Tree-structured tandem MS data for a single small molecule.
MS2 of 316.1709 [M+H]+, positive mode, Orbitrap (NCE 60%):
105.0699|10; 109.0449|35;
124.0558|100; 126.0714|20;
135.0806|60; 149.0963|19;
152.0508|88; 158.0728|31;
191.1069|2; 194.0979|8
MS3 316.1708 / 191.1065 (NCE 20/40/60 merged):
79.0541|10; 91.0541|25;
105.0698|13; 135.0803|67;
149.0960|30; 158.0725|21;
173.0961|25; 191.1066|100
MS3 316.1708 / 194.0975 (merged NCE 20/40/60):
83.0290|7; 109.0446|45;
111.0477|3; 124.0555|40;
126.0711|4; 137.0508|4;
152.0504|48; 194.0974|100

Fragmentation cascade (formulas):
C19H23FNO2+, minus C7H8FN gives C12H15O2+
C19H23FNO2+, minus C8H10O gives C11H13FNO+
FORMULA	C19H22FNO2
SMILES	COc1ccc(CCCC(=O)Nc2cccc(F)c2C)c(C)c1
